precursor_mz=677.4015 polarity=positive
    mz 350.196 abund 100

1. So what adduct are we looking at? [2M+Na]+
2. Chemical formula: C18H25N5O
3. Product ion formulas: 350.196 C18H25N5NaO+
4. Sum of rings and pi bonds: 9
5. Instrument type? Bruker timsTOF Pro 2
6. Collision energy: stepped 20/40/60 eV
7. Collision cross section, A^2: 256.7
